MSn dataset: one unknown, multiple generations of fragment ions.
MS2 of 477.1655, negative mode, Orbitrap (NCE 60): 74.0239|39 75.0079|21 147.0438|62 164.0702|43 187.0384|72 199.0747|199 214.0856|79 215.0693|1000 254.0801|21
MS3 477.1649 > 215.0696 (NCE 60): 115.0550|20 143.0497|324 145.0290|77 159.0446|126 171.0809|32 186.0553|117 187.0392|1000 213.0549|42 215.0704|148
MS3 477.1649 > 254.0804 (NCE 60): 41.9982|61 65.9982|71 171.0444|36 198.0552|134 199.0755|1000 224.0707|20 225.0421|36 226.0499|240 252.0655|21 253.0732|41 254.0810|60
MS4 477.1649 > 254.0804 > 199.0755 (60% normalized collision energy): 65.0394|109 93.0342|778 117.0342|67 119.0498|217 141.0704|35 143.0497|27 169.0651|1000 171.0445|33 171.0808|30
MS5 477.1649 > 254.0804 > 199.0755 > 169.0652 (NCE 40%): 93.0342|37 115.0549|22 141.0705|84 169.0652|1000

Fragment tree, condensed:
C26H25N2O7- -(C11H13NO4)-> C15H12NO3- -(C2HNO)-> C13H11O2- -(CH2O)-> C12H9O-
Adduct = [M-H]-
Formula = C26H26N2O7
Class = Carboxylic acids and derivatives
Smiles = O=C(COc1ccc2c3c(c(=O)oc2c1)CCCC3)NCC(=O)NC(Cc1ccccc1)C(=O)O
Name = EiM07-17378
